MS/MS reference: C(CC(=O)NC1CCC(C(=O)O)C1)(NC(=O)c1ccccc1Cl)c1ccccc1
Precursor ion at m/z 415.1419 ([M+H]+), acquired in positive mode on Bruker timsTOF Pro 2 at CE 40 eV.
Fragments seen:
67.0546 23 C5H7+
95.0496 26 C6H7O+
103.0548 9 C8H7+
110.0608 9 C6H8NO+
112.0763 11 C6H10NO+
131.0497 85 C9H7O+
138.0556 69 C7H8NO2+
138.9952 100 C7H4ClO+
156.0217 8 C7H7ClNO+
244.0530 22 C14H11ClNO+
CCS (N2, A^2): 201.2
